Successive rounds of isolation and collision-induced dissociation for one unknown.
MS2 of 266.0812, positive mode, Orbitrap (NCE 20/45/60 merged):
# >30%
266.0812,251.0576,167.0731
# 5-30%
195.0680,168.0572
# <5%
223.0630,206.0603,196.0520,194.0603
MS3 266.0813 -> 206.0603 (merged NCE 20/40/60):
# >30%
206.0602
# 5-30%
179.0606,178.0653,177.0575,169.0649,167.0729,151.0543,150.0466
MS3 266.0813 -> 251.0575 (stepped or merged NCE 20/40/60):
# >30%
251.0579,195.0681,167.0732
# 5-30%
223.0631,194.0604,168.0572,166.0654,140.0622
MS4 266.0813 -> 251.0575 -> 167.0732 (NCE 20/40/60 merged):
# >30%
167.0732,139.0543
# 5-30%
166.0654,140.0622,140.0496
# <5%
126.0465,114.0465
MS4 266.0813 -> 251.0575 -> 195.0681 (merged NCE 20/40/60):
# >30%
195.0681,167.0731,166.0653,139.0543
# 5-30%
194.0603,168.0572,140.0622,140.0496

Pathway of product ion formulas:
C16H12NO3+ -(C2H4O2)-> C14H8NO+
C16H12NO3+ -(CH3)-> C15H9NO3+ -(C2O2)-> C13H9NO+
- So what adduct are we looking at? [M+H]+
- What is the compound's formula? C16H11NO3
- Suggested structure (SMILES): c1ccc2cc3c4c(cc(OC)c(O)c4c2c1)C(=O)N3
- Compound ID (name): Piperolactam A
